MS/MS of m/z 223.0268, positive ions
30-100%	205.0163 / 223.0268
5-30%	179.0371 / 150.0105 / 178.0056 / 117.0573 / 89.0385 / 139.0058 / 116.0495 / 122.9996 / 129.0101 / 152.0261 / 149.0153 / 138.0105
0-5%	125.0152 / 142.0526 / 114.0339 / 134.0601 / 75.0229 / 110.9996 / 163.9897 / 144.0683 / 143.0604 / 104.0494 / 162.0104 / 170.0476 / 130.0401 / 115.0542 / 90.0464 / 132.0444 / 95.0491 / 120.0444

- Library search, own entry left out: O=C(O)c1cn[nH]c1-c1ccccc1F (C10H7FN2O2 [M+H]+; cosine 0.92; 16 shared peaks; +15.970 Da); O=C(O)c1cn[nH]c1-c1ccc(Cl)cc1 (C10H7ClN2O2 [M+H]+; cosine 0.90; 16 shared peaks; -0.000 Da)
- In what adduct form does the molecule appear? [M+H]+
- Give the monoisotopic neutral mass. 222.0196
- So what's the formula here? C10H7ClN2O2
- Notable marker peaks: 125.0152 = chlorobenzyl
- What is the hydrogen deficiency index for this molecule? 8
- What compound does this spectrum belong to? 5-(2-chlorophenyl)-1H-pyrazole-4-carboxylic acid
- Identify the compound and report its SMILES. O=C(O)c1cn[nH]c1-c1ccccc1Cl
- Instrument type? Orbitrap ID-X
- Collision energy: NCE 20/30/60 merged
